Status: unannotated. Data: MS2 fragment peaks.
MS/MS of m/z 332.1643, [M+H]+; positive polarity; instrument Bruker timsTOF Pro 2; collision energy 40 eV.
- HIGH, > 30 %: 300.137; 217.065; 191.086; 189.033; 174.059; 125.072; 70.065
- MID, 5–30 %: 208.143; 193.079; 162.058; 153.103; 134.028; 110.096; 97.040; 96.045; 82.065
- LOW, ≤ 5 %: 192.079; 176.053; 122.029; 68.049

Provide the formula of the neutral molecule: C14H25N3O4S. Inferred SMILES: COC1CCCC1NC(=O)N1CCC(N2CCCS2(=O)=O)C1.
